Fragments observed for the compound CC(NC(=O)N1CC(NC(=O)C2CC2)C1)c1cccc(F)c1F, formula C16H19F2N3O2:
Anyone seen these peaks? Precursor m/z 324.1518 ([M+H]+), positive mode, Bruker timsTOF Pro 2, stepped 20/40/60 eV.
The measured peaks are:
INTENSE, 30-100%: [141.103 [C7H13N2O+]	167.082 [C8H11N2O2+]]
MODERATE, 5-30%: [101.039 [C8H5+]	124.076 [C7H10NO+]	141.052 [C8H7F2+]	324.154 [C16H20F2N3O2+]]
FAINT, 0-5%: [121.045	257.110]
Ion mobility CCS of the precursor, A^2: 173.4
